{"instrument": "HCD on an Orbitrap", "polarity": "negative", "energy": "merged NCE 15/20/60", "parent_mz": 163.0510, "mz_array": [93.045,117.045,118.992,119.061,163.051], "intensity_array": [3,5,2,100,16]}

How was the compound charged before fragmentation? [M-H]-
Formula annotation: C8H8N2O2
Compound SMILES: O=C(O)c1cncnc1C1CC1
